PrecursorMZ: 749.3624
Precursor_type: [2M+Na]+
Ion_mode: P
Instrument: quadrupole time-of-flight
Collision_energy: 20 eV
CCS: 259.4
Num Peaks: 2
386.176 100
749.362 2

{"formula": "C18H23F2N5O", "fragments": "386.176 C18H23F2N5NaO+"}
